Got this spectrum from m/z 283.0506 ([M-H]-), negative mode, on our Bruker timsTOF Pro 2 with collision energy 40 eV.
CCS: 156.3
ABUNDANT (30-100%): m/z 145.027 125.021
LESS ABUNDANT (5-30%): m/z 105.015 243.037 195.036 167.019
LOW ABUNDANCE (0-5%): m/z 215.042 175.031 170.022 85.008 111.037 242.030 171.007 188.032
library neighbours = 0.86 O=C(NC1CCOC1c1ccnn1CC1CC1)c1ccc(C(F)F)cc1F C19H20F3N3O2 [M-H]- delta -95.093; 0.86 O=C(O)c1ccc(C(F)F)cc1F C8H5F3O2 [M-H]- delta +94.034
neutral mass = 284.0573
candidate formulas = C15H12ClF3 (-0.3 ppm), C13H8F4N2O (+2.1 ppm), C11H13F4O2P (-3.7 ppm); 49 CHNOPSFCl formulas within 10 ppm
formula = C13H8F4N2O
smiles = O=C(Cc1cc(F)c(F)cc1F)Nc1ccncc1F
